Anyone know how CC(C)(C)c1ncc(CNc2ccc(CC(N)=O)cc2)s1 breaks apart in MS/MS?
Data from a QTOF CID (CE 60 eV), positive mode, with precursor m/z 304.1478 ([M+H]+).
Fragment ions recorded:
1) 86.007: 100 <C3H4NS+>
2) 140.054: 65 <C7H10NS+>
3) 127.046: 52 <C6H9NS+>
4) 112.022: 50
5) 119.074: 38 <C8H9N+>
6) 142.069: 32 <C7H12NS+>
7) 126.038: 26 <C6H8NS+>
8) 137.043: 24 <C8H9S+>
